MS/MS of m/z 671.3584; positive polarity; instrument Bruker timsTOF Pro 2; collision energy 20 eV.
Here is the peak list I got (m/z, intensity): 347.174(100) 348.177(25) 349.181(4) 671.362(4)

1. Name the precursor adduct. [2M+Na]+
2. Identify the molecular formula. C20H24N2O2
